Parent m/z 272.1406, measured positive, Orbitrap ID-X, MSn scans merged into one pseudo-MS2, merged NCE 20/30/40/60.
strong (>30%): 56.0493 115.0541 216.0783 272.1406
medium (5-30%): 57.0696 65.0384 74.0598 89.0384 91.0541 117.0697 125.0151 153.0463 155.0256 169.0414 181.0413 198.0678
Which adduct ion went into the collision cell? [M+H]+
What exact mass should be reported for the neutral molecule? 271.1339
What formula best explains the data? C14H22ClNO2
Determine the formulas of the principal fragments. 216.0783 C10H15ClNO2+, 181.0413 C10H10ClO+, 115.0541 C9H7+, 91.0541 C7H7+, 56.0493 C3H6N+
What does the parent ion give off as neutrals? C4H8 (butene) to 216.0783
How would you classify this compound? Phenol ethers
Molecule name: Bupranolol
Which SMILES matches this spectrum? Cc1ccc(Cl)c(OCC(O)CNC(C)(C)C)c1
